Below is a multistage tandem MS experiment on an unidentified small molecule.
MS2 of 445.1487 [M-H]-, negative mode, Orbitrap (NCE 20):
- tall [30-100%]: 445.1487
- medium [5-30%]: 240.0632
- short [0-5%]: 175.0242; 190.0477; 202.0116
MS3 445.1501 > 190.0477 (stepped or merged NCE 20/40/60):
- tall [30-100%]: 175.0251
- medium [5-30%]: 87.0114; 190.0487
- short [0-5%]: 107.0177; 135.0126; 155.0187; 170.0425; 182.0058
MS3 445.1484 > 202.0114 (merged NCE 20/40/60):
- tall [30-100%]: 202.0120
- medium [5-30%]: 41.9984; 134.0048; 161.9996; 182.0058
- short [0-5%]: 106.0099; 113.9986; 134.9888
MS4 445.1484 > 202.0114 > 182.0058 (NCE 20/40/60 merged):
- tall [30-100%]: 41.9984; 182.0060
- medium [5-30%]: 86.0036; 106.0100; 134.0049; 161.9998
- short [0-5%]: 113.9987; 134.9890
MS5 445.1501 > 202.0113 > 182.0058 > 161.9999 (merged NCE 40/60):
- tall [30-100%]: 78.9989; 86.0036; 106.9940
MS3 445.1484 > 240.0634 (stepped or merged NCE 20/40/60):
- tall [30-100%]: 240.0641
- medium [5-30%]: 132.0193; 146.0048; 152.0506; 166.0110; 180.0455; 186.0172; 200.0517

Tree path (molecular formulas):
C22H20F3N4O3- -(C11H14FN3O3)-> C11H6F2N-
Q: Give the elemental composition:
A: C22H21F3N4O3
Q: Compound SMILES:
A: COc1ccc(C(F)(F)F)cc1NC(=O)C1CCCN(c2ccc(-c3ccco3)nn2)C1
